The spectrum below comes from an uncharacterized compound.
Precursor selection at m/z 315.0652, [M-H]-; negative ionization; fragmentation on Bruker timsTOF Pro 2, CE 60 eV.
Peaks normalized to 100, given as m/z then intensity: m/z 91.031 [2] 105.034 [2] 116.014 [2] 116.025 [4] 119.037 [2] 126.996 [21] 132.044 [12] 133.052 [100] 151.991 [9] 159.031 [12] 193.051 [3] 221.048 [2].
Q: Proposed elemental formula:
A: C15H13ClN4O2
Q: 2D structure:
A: CCOc1cc(Cl)ccc1C(=O)Nc1ccc2nncn2c1
